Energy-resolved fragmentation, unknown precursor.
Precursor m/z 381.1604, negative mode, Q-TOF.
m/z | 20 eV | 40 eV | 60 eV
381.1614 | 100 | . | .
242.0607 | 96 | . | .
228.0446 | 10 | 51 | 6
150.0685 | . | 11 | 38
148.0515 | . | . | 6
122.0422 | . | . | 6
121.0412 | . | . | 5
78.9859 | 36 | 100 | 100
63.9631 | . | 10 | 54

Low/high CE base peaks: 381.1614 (C17H25N4O4S-) / 78.9859 (CH3O2S-).
1. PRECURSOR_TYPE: [M-H]-
2. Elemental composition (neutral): C17H26N4O4S
3. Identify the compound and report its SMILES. CC1CCCCC1NC(=O)Cn1cnc2c(c1=O)CCN(S(C)(=O)=O)C2
4. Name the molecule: 2-{7-methanesulfonyl-4-oxo-3H,4H,5H,6H,7H,8H-pyrido[3,4-d]pyrimidin-3-yl}-N-(2-methylcyclohexyl)acetamide
